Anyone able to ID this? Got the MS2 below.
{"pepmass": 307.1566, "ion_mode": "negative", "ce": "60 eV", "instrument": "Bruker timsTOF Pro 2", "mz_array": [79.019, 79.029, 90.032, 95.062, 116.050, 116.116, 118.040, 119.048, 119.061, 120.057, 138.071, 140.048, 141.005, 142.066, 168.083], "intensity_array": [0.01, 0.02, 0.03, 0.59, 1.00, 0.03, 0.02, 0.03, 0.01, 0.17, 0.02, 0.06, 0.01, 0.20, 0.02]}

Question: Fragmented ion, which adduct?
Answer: [M-H]-
Question: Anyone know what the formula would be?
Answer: C18H20N4O
Question: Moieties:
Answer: amide; nitrile; benzene ring; pyrrolidine; pyrazole
Question: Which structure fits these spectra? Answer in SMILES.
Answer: Cc1[nH]nc(C(=O)N2CCCC2C(C#N)c2ccccc2)c1C
